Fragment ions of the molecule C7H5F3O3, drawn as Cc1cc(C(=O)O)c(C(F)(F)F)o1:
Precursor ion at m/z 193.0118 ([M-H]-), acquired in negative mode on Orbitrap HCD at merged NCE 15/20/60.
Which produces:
61.0083 21 [C5H-]
66.9989 131
81.0146 22
87.0052 71
89.0033 154 [C6HO-]
109.0094 127 [C6H2FO-]
129.0156 113 [C6H3F2O-]
149.0219 999 [C6H4F3O-]
